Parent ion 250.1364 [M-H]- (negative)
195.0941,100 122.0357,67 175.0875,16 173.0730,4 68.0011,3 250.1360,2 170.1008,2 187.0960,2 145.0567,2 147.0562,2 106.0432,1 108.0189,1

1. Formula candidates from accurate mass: C13H18FN3O (+1.1 ppm), C15H22ClN (-1.6 ppm), C10H19F2N3O2 (-3.4 ppm), C16H17N3 (+5.7 ppm), C13H21N3S (-7.7 ppm); 9 CHNOPSFCl formulas within 10 ppm
2. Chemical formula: C13H18FN3O
3. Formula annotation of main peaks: 195.0941 C10H12FN2O-, 175.0875 C10H11N2O-, 122.0357 C5H4N3O-
4. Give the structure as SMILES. Cc1cc(NC(=O)C23CCC(F)(CC2)CC3)[nH]n1
5. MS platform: Bruker timsTOF Pro 2
6. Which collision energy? 60 eV
7. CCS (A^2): 161.3
